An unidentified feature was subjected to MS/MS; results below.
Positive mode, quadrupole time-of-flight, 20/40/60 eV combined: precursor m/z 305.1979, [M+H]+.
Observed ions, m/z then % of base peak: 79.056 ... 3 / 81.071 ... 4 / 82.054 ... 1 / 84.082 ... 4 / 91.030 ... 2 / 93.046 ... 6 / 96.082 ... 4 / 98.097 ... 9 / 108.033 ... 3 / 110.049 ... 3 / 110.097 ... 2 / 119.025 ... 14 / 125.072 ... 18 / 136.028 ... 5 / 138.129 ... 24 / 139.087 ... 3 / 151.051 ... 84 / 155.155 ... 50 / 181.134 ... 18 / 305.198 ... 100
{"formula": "C16H24N4O2", "smiles": "COc1cc(NC(=O)NCC2CCCCN2C2CC2)ccn1"}
